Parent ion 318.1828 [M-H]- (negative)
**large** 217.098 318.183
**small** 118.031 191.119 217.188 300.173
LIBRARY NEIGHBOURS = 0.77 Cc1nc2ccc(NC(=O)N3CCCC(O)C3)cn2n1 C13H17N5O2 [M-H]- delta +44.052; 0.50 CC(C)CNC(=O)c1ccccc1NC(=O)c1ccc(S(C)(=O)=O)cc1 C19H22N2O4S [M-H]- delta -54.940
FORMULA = C17H25N3O3
FRAGMENTS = 217.098 C12H13N2O2-, 191.119 C11H15N2O-
GROUPS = amide; alcohol; urea; benzene ring; piperidine
SMILES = CC(C)(C)NC(=O)c1cccc(NC(=O)N2CCCC(O)C2)c1
INSTRUMENT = Bruker timsTOF Pro 2
COLLISION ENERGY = 20 eV
CCS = 185.9
